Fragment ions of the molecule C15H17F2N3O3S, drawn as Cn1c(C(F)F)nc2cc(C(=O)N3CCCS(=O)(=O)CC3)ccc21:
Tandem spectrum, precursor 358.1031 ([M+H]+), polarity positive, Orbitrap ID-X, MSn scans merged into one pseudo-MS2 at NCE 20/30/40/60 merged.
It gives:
63.0229;8|64.0181;2|103.0416;6|104.0494;18|115.0291;2|116.0369;4|130.0525;49|131.0603;12|161.0509;2|181.0572;11|182.0648;3|199.0677;9|209.0524;100|209.0631;27|358.1029;16
